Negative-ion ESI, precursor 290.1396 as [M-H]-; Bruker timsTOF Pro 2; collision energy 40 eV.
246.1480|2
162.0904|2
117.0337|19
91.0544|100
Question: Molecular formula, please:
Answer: C16H21NO4
Question: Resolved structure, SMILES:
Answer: C1(N(CC)C(=O)Cc2cccc(C(=O)O)c2)CCCOC1
